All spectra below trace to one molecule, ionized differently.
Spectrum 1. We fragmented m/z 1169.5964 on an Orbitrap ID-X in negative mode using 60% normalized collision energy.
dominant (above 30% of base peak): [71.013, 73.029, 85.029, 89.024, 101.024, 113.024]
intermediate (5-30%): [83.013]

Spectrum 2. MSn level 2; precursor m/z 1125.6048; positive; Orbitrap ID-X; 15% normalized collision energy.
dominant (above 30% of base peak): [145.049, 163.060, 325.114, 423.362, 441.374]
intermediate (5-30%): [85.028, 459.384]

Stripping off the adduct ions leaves 1124.5982 from 1169.5964 as [M+HCOO]-, 1124.5975 from 1125.6048 as [M+H]+.
{"formula": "C54H92O24", "fragments": "from the [M+HCOO]- precursor, 113.024 C5H5O3-; 101.024 C4H5O3-; 89.024 C3H5O3-; 85.029 C4H5O2-; 71.013 C3H3O2-", "np_class": "Terpenoids; Triterpenoids; Cucurbitane triterpenoids", "smiles": "CC(CCC(OC1OC(COC2OC(CO)C(O)C(O)C2O)C(O)C(O)C1O)C(C)(C)O)C1CCC2(C)C3CC=C4C(CCC(OC5OC(COC6OC(CO)C(O)C(O)C6O)C(O)C(O)C5O)C4(C)C)C3(C)C(O)CC12C", "name": "Mogroside IV-A", "main_family": "Cucurbitaceae"}
